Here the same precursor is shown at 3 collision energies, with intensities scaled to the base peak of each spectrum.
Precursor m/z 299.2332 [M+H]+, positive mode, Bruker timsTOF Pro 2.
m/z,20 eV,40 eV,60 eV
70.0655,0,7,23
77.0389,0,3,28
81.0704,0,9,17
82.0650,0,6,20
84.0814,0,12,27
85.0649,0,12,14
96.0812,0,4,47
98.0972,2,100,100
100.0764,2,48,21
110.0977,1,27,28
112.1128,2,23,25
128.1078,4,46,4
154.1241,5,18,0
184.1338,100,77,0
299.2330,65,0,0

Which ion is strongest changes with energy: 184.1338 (C10H18NO2+) at the low end, 98.0972 (C6H12N+) at the high end.
Q: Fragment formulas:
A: 184.1338 C10H18NO2+, 154.1241 C9H16NO+, 128.1078 C7H14NO+, 112.1128 C7H14N+, 110.0977 C7H12N+, 100.0764 C5H10NO+, 98.0972 C6H12N+, 96.0812 C6H10N+
Q: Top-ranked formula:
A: C16H30N2O3
Q: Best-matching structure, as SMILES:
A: CCOC1CC(NCC2(CO)COCC3(CCC3)N2C)C1
